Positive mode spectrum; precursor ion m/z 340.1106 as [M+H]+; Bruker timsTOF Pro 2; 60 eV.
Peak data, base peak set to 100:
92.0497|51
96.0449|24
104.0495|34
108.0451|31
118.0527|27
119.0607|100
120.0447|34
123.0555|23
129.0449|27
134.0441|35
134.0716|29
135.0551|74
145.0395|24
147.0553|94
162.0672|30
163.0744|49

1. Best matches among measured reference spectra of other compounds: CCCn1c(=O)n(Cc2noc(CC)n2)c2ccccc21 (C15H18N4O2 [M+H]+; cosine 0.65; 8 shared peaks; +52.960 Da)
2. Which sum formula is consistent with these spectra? C15H15F2N3O4
3. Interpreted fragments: 147.0553 C8H7N2O+, 120.0447 C7H6NO+, 108.0451 C3H7FNO2+, 104.0495 C7H6N+, 92.0497 C6H6N+
4. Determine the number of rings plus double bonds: 9
5. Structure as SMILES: O=C(Nc1ccc(OCc2noc(C3CC3)n2)cc1)C(F)(F)CO
